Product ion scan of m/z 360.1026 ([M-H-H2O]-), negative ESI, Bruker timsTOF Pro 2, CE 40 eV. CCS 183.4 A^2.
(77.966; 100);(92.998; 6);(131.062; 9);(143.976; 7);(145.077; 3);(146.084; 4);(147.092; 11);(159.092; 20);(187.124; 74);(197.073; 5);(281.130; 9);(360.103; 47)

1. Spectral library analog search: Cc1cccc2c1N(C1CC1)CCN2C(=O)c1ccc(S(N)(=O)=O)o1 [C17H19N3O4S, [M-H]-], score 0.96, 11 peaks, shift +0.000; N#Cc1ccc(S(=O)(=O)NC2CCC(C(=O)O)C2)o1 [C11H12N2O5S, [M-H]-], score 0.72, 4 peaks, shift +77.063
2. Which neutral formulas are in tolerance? C17H21N3O5S (+0.7 ppm), C19H22ClNO5 (+4.7 ppm), C10H18FN9O4S (+4.7 ppm); 121 CHNOPSFCl formulas within 10 ppm
3. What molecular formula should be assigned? C17H21N3O5S
4. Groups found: carboxylic acid, sulfonamide, benzene ring, pyrazole
5. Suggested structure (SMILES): Cc1cc(C(=O)O)ccc1S(=O)(=O)Nc1cnn(C2CCOCC2)c1C
